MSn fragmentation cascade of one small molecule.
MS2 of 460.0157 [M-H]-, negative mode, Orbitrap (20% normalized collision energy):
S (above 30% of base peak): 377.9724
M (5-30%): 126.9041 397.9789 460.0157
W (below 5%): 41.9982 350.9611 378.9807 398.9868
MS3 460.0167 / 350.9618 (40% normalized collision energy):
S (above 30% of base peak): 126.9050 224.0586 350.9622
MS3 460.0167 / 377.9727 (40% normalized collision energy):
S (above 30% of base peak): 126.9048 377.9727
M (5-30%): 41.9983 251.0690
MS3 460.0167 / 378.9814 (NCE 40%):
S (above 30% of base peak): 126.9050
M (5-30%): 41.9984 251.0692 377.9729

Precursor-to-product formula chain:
C16H16FIN3O4-, minus C3H8FNO2 gives C13H8IN2O2-
C16H16FIN3O4-, minus C2H7FO2 gives C14H9IN3O2-
Q: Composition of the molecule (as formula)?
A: C16H17FIN3O4
Q: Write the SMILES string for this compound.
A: Cc1cc(C(=O)NOCCO)c(Nc2ccc(I)cc2F)n(C)c1=O
